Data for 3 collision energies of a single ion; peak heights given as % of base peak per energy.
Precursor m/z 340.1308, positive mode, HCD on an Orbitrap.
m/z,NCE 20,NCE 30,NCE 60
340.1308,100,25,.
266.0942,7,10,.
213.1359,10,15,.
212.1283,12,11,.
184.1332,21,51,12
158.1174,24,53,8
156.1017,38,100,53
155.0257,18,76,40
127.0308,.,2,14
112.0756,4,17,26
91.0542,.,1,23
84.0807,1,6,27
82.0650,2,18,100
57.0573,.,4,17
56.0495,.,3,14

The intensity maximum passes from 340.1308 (C17H23ClNO4+) at low energy to 82.0650 (C5H8N+) at high energy.
Adduct:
[M+H]+
Which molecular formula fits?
C17H22ClNO4
Write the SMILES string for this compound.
CCOC(=O)C1CCN(C(=O)C(C)Oc2cccc(Cl)c2)CC1
